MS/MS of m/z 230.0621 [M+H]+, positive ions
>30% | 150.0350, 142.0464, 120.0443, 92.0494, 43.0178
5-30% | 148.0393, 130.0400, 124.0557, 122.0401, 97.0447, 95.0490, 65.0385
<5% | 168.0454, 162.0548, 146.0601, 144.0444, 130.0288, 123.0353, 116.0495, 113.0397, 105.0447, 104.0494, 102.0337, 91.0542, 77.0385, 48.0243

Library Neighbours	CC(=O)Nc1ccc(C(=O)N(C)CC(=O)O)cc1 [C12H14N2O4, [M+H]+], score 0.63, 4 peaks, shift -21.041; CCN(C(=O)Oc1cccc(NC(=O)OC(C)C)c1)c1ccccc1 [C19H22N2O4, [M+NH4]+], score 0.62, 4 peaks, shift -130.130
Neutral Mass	229.0550
Formula	C10H9F2NO3
Fragments	150.0350 C8H5FNO+, 142.0464 C7H6F2N+, 120.0443 C7H6NO+, 92.0494 C6H6N+, 43.0178 C2H3O+
Smiles	CC(=O)Nc1ccccc1C(F)(F)C(=O)O
Instrument	Orbitrap ID-X
Collision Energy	NCE 60
